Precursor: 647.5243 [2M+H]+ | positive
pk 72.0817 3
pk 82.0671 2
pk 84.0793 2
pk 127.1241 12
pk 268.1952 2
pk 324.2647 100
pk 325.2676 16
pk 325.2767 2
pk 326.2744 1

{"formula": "C18H33N3O2", "fragments": "324.2647 C18H34N3O2+, 127.1241 C7H15N2+", "groups": "tertiary amine, urea, piperidine", "smiles": "CC(C)(C)OC1CC(CCNC(=O)N2CCN3CCC2CC3)C1", "instrument": "Bruker timsTOF Pro 2", "collision_energy": "20/40/60 eV combined", "ccs": "275.5"}
